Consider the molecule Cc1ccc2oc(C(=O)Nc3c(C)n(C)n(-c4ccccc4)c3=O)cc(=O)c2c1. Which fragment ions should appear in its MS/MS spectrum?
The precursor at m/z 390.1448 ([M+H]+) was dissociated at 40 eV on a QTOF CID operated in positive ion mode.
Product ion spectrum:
# Dominant [30-100%]
103.0548 [C8H7+]	187.0399 [C11H7O3+]	131.0501 [C9H7O+]	159.0451 [C10H7O2+]
# Intermediate [5-30%]
115.0550 [C9H7+]	372.1351 [C22H18N3O3+]	143.0614 [C9H7N2+]
# Minor [0-5%]
212.0726
CCS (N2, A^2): 198.8
